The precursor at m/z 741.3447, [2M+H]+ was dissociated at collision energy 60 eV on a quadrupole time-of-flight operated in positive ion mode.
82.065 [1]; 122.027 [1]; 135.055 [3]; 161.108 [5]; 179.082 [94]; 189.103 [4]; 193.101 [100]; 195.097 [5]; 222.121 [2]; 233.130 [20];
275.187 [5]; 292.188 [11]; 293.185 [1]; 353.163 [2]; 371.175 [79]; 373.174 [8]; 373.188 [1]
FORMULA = C16H26N4O4S
SMILES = CC1Cc2c(C(=O)N3CCN(S(C)(=O)=O)C(C)(C)C3)n[nH]c2C(C)O1
